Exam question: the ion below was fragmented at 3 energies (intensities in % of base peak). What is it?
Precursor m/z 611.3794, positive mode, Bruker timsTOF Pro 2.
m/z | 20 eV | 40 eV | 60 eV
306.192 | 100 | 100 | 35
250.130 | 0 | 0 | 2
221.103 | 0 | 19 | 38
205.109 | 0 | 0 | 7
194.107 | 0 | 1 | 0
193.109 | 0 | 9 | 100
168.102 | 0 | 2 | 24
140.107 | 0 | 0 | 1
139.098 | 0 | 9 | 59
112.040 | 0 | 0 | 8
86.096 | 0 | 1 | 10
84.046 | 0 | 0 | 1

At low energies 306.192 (C15H24N5O2+) dominates the spectrum; 193.109 (C9H13N4O+) does so at high energies.
ADDUCT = [2M+H]+
FRAGMENTS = 306.192 C15H24N5O2+, 221.103 C10H13N4O2+, 193.109 C9H13N4O+, 168.102 C9H14NO2+, 139.098 C6H11N4+, 86.096 C5H12N+
FORMULA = C15H23N5O2
SMILES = CC(C)CN1CC(C(=O)N2CC(C)Cn3ncnc32)CC1=O
